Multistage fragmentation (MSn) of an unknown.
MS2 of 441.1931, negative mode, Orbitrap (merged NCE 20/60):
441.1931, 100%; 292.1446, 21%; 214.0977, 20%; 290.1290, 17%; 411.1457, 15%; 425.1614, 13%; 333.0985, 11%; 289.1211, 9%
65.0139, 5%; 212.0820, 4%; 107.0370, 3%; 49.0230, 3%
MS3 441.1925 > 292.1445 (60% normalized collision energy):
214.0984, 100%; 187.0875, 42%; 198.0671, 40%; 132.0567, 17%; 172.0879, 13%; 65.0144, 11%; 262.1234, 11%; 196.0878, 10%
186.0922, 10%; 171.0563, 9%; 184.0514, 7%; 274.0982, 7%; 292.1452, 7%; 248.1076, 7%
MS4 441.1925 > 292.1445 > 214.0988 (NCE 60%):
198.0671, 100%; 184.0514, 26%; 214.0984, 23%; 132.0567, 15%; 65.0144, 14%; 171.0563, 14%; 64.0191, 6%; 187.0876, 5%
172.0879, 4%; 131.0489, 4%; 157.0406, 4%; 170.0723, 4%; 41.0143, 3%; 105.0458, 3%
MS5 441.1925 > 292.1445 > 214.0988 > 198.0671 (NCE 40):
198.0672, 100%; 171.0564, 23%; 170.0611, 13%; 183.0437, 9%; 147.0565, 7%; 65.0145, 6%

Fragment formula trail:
C26H25N4O3- -(C8H7NO2)-> C18H18N3O- -(C6H6)-> C12H12N3O- -(CH4)-> C11H8N3O-
Q: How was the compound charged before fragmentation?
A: [M-H]-
Q: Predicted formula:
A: C26H26N4O3
Q: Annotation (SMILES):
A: COc1cccc(NC(=O)c2cnn3c2NC2=C(C(=O)CC(C)(C)C2)C3c2ccccc2)c1
